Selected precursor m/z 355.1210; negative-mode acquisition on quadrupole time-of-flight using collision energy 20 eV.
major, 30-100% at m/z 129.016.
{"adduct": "[M+HCOO]-", "neutral_mass": "310.1241", "formula": "C14H16F2N4O2", "rdbe": "8", "groups": "urea; benzene ring; pyrazole; aryl fluoride", "smiles": "O(CCNC(=O)NCc1cnn(C)c1)c1ccc(F)c(F)c1", "name": "1-[2-(3,4-difluorophenoxy)ethyl]-3-[(1-methyl-1H-pyrazol-4-yl)methyl]urea"}
